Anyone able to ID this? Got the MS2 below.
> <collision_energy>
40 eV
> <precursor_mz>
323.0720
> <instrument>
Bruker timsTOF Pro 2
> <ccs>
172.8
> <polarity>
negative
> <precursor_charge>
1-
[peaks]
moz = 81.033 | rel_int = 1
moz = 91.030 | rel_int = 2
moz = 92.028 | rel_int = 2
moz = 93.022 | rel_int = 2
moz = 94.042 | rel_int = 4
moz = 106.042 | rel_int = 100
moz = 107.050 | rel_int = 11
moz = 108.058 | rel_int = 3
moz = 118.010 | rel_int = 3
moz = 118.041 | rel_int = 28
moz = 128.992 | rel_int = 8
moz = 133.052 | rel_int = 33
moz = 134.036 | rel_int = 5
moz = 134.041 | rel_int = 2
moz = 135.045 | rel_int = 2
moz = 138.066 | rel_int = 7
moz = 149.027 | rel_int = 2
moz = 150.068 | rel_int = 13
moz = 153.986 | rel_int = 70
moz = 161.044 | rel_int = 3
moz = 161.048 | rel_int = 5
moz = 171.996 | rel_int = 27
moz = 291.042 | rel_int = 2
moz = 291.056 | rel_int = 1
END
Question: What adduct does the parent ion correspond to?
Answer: [M-H]-
Question: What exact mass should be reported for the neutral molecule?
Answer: 324.0789
Question: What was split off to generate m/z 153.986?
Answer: C7H11N3O2
Question: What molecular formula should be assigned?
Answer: C14H14ClFN4O2
Question: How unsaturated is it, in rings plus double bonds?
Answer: 9
Question: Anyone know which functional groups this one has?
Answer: amide; methoxy; benzene ring; pyrrolidine; aryl fluoride; aryl chloride
Question: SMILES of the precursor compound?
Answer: COC1CC(c2ncn[nH]2)N(C(=O)c2ccc(F)c(Cl)c2)C1
